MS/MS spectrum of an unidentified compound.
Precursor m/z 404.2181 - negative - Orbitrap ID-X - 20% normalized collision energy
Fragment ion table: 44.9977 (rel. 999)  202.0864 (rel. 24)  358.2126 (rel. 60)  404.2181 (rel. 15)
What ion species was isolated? [M+HCOO]-. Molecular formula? C20H29N3O3. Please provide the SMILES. CCOc1ccc(N2CC(NC(=O)NC3CCCCC3C)CC2=O)cc1.
